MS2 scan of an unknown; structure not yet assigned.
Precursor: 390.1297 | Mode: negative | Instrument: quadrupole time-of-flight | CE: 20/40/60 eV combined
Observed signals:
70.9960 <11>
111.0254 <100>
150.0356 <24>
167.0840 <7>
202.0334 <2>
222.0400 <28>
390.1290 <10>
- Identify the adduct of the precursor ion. [M-H]-
- Exact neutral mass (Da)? 391.1366
- Which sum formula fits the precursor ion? C19H21FN3O3S-
- What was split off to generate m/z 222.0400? C8H12N2O2
- Formula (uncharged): C19H22FN3O3S
- Annotated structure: Cc1nc(COc2ccc(F)cc2)sc1C(=O)NC1CCN(C(C)C)C1=O
